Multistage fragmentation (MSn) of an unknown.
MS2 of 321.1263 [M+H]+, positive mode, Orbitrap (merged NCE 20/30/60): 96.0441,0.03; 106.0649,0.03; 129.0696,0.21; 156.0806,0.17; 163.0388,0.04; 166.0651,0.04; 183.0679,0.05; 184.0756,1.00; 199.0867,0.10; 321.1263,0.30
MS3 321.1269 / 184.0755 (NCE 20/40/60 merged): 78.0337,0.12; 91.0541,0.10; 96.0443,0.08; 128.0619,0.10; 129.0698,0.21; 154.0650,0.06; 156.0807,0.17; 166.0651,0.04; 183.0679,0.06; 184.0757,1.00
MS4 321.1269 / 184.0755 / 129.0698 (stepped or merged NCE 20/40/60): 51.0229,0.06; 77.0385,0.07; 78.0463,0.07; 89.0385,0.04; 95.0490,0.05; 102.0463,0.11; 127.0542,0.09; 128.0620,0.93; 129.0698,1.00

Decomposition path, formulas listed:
C16H21N2O3S+, minus C4H11NO2S gives C12H10NO+, minus C2HNO gives C10H9+
formula	C16H20N2O3S
smiles	CCCS(=O)(=O)N(C)Cc1cccnc1Oc1ccccc1
name	N-METHYL-N-[(2-PHENOXYPYRIDIN-3-YL)METHYL]PROPANE-1-SULFONAMIDE
